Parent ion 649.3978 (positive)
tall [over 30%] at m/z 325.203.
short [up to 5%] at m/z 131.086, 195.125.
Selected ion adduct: [2M+H]+
What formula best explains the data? C19H24N4O
Elemental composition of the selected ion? C38H49N8O2+
Please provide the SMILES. Cc1nnc2n1CC(C(=O)N(C)CC1(c3ccccc3)CC1)CC2
Instrument: Bruker timsTOF Pro 2
Which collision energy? stepped 20/40/60 eV
CCS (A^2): 268.0
